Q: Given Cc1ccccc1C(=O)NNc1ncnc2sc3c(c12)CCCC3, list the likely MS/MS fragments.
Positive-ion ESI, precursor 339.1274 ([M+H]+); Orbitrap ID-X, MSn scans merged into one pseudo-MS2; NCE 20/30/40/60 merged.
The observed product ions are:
LOW ABUNDANCE (up to 5%) at m/z 51.0229; 63.0228.
LESS ABUNDANT (5 to 30%) at m/z 109.0646.
ABUNDANT (over 30%) at m/z 65.0385; 91.0541; 119.0489; 339.1272.
